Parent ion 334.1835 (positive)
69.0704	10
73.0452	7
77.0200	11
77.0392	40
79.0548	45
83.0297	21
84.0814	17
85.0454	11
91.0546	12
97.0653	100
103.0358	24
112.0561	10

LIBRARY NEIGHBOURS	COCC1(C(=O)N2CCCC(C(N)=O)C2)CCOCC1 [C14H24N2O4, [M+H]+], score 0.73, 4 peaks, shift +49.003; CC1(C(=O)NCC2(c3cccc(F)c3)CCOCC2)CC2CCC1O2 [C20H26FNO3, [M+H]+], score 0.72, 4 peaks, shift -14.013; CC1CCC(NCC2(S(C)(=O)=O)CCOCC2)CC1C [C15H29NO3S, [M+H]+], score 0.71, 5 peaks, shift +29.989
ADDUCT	[M+H]+
FORMULA	C16H25F2NO4
SMILES	CC1(C)CN(C(=O)C(F)(F)C2(O)CCC2)CC2(CCCOC2)O1
INSTRUMENT	Bruker timsTOF Pro 2
COLLISION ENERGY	60 eV
